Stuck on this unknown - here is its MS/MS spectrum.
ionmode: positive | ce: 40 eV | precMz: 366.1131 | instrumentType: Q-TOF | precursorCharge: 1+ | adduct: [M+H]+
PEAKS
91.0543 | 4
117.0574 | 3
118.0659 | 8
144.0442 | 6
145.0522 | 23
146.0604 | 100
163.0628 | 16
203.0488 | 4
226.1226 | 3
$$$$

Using [M+H]+, the arithmetic 366.1131 - 1.0073 gives 365.1058 Da for M.
Elemental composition C16H19N3O5S (+3.5 ppm, RDBE 9), picked from 105 formulas within 10 ppm.
Taking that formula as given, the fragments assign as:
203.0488 C7H11N2O3S+, loss of C9H9NO2
163.0628 C9H9NO2+, loss of C7H11N2O3S
146.0604 C9H8NO+, loss of C7H12N2O4S
145.0522 C9H7NO+, loss of C7H13N2O4S
144.0442 C9H6NO+, loss of C7H14N2O4S
118.0659 C8H8N+, loss of C8H12N2O5S
91.0543 C7H7+, loss of C9H13N3O5S; benzyl/tropylium
Fragments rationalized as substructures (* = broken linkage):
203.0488 *S(=O)(=O)c1c(C)nn(COC)c1C
163.0628 *N1CCc2cccc(C(=O)O)c21
146.0604 *C(=O)c1cccc2c1N(*)CC2
145.0522 *C(=O)c1cccc2c1N(*)CC2
Everything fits COCn1nc(C)c(S(=O)(=O)N2CCc3cccc(C(=O)O)c32)c1C, a C16H19N3O5S molecule.
